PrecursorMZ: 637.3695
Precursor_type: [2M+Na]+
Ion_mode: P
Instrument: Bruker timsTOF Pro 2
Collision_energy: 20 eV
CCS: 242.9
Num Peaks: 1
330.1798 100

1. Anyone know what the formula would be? C16H25N3O3
2. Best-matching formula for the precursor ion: C32H50N6NaO6+
3. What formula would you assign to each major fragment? 330.1798 C16H25N3NaO3+
